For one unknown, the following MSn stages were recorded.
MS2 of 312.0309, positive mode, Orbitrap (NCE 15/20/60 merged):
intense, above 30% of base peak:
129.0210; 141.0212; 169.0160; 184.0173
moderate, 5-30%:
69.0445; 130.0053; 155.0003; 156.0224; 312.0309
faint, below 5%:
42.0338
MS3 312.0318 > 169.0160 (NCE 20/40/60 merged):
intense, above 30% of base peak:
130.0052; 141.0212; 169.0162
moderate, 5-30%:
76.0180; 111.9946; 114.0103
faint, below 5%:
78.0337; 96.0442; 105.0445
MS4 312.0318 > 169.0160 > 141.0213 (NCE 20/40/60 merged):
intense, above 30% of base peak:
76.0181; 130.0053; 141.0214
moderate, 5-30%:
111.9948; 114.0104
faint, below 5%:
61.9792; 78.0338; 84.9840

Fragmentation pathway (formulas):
C11H11ClN5O2S+ -(C4H5N3OS)-> C7H6ClN2O+ -(CO)-> C6H6ClN2+
ADDUCT: [M+H]+
FORMULA: C11H10ClN5O2S
SMILES: c1(Cl)ccc(NC(=O)CSc2nc(=O)c(C)n[nH]2)nc1
